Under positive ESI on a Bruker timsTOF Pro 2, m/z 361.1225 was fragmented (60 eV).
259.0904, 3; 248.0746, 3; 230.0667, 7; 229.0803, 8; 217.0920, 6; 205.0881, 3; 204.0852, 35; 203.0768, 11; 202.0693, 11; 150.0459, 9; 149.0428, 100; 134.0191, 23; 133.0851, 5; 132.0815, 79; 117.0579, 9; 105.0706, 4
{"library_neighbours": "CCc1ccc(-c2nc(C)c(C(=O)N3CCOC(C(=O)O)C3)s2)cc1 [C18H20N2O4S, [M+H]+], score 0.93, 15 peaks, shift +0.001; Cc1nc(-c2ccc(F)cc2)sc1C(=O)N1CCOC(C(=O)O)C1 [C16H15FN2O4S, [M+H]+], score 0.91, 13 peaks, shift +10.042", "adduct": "[M+H]+", "neutral_mass": "360.1144", "formula": "C18H20N2O4S", "fragments": "230.0667 C13H12NOS+, 229.0803 C13H13N2S+, 204.0852 C12H14NS+, 203.0768 C12H13NS+, 202.0693 C12H12NS+", "smiles": "Cc1ccc(-c2nc(C)c(C(=O)N3CCOC(C(=O)O)C3)s2)c(C)c1"}
